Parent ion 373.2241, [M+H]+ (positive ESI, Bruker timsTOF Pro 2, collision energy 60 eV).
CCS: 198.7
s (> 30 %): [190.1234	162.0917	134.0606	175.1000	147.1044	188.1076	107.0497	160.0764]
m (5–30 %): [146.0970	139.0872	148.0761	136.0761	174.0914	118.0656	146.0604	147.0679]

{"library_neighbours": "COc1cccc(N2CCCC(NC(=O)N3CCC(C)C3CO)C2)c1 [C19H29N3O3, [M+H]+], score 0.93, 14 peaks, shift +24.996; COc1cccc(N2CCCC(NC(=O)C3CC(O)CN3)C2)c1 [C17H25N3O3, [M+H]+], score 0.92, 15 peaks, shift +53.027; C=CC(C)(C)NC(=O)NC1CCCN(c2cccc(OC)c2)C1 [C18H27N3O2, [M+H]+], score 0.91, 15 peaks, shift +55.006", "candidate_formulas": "C20H28N4O3 (+1.8 ppm), C16H34ClFN2O4 (-6.2 ppm), C20H31ClF2N2 (+6.6 ppm), C15H34F2N4S2 (-6.6 ppm), C17H30ClFN6 (-9.7 ppm); 49 CHNOPSFCl formulas within 10 ppm", "formula": "C20H28N4O3", "fragments": "190.1234 C12H16NO+, 162.0917 C10H12NO+, 134.0606 C8H8NO+", "smiles": "COc1cccc(N2CCCC(NC(=O)N3CCN(C4CC4)C(=O)C3)C2)c1"}
